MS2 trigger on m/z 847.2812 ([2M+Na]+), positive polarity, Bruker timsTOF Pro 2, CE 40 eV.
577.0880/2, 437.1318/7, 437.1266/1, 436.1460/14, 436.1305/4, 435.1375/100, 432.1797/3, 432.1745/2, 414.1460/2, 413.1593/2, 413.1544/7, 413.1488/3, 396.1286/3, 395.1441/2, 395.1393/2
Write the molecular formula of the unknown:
C22H24N2O4S
Give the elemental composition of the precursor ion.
C44H48N4NaO8S2+
